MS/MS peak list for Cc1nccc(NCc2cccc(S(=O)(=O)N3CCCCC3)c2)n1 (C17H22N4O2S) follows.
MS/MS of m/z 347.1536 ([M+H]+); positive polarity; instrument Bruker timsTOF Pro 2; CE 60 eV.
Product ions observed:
**Intense, > 30 %** 90.0464 [C7H6+]; 91.0543 [C7H7+]; 199.1110
**Moderate, 5–30 %** 65.0385 [C5H5+]; 84.0809 [C5H10N+]; 89.0387 [C7H5+]; 106.0653 [C7H8N+]; 110.0713 [C5H8N3+]; 130.0653; 131.0730; 158.0838; 198.1031 [C12H12N3+]
CCS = 187.2
